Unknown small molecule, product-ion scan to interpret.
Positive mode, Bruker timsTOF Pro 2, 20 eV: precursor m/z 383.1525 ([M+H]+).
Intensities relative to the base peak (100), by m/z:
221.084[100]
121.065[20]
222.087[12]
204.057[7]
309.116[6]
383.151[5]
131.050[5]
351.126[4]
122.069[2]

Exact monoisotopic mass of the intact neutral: 382.1441. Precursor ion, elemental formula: C20H20FN4O3+. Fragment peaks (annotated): 351.126 C19H16FN4O2+, 309.116 C17H14FN4O+, 221.084 C10H10FN4O+, 204.057 C10H7FN3O+, 131.050 C9H7O+, 121.065 C8H9O+. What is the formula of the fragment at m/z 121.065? C8H9O+. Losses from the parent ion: CH4O (methanol) to 351.126. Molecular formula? C20H19FN4O3. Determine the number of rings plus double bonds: 13. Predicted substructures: ester, amide, methoxy, benzene ring, aryl fluoride. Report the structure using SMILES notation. COC(=O)CC(NC(=O)c1nc(C)n(-c2ccc(F)cc2)n1)c1ccccc1. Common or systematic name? methyl 3-{[1-(4-fluorophenyl)-5-methyl-1H-1,2,4-triazol-3-yl]formamido}-3-phenylpropanoate.
